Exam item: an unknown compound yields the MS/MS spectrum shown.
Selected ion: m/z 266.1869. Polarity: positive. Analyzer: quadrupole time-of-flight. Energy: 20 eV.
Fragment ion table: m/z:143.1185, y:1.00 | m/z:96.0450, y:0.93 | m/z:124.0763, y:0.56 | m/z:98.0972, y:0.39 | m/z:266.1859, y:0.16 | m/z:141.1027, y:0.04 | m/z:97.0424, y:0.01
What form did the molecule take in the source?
[M+H]+
Which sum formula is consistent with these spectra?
C14H23N3O2
Enter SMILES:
CCc1noc(C)c1CN1CCCCC1(C)C(N)=O
